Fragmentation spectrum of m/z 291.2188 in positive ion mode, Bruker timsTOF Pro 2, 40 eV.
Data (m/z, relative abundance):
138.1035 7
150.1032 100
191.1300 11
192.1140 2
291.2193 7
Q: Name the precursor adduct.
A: [M+H]+
Q: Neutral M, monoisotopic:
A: 290.2107
Q: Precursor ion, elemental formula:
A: C16H27N4O+
Q: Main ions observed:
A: 191.1300 C10H15N4+, 150.1032 C8H12N3+, 138.1035 C7H12N3+
Q: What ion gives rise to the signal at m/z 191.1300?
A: C10H15N4+
Q: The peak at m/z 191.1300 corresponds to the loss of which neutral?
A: C6H12O
Q: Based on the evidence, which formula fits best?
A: C16H26N4O
Q: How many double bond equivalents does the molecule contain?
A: 6
Q: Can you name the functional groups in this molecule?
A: amide, aniline nitrogen, pyrimidine
Q: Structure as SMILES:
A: n1c(CC)cc(NCCC(=O)NC2CCCCC2)nc1C
Q: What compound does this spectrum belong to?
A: N-cyclohexyl-3-[(6-ethyl-2-methylpyrimidin-4-yl)amino]propanamide
